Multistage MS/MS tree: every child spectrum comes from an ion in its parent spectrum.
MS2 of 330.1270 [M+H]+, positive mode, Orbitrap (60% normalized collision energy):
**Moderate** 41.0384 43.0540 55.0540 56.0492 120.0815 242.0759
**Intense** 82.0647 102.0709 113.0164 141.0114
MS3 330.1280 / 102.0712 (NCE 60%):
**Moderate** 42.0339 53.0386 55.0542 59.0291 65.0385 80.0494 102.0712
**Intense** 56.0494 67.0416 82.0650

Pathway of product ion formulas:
C14H21FN3O3S+, minus C9H12N2O3S gives C5H9FN+
Formula: C14H20FN3O3S
Smiles: O=C(Cc1csc(NC(=O)C(C)C)n1)N1CC(F)CC1CO
